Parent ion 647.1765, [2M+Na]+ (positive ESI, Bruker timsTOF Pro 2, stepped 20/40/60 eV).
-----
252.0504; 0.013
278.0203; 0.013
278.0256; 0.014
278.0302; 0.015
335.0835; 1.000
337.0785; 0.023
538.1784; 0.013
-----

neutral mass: 312.0944
formula: C14H17FN2O3S
fragments: 335.0835 C14H17FN2NaO3S+
rdbe: 7
smiles: COc1ccc(F)cc1CSCC(=O)NC(=O)NC1CC1
name: 3-cyclopropyl-1-(2-{[(5-fluoro-2-methoxyphenyl)methyl]sulfanyl}acetyl)urea
